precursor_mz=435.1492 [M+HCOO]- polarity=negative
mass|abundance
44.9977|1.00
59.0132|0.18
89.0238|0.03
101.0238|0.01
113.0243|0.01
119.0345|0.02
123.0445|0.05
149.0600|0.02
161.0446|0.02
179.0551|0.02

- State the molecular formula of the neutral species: C17H26O10
- MS2 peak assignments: 123.0445 C7H7O2-; 89.0238 C3H5O3-; 59.0132 C2H3O2-; 44.9977 CHO2-
- Are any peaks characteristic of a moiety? 59.0132 = acetate or sugar cross-ring ion
- Compound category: Lipids and lipid-like molecules > Prenol lipids
- What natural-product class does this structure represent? Terpenoids > Monoterpenoids > Iridoids monoterpenoids
- Output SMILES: C1(O)C(OC2OC=CC3(O)CCC(C)(OC(C)=O)C23)OC(CO)C(O)C1O
- Name: reptoside
- Main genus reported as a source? Ajuga
- MS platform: Orbitrap ID-X
- Which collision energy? 30% (normalized)
